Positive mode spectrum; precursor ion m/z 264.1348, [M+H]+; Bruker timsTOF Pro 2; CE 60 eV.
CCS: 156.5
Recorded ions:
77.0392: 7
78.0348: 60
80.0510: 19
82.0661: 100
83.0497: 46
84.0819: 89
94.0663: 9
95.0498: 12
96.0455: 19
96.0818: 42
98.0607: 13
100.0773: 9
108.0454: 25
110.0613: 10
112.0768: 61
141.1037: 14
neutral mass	263.1270
precursor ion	C13H18N3O3+
formula	C13H17N3O3
smiles	CC1CN(C(=O)COc2cccnc2)CC1C(N)=O
